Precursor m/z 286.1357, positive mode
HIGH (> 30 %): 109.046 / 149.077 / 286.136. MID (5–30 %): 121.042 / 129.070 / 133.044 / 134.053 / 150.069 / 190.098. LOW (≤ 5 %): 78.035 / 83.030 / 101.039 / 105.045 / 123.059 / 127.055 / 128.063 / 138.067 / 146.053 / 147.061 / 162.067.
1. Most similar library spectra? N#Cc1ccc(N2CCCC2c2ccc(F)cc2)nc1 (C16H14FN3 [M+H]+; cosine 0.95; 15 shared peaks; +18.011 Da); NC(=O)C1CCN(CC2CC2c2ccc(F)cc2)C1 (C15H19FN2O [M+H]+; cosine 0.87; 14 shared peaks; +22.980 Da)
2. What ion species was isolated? [M+H]+
3. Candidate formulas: C16H16FN3O (+2.4 ppm), C10H18F3N3O3 (-5.6 ppm), C11H22F2NO3P (-7.4 ppm); 21 CHNOPSFCl formulas within 10 ppm
4. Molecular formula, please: C16H16FN3O
5. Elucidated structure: NC(=O)c1ccnc(N2CCCC2c2ccc(F)cc2)c1
6. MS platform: Bruker timsTOF Pro 2
7. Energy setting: stepped 20/40/60 eV
8. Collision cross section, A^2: 166.5
